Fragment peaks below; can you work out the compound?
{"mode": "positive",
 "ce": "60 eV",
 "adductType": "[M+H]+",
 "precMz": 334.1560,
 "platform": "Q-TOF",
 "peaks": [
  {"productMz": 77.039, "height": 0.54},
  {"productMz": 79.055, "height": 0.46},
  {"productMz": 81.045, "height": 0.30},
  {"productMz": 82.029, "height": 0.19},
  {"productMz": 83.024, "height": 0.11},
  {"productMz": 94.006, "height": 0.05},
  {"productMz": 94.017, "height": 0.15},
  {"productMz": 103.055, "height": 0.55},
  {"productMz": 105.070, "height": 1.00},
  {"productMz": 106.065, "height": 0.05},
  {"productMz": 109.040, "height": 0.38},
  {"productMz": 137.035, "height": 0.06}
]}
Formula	C20H19N3O2
Smiles	COc1ccc(C(=O)N(CCc2ccccc2)c2ccccc2)nn1
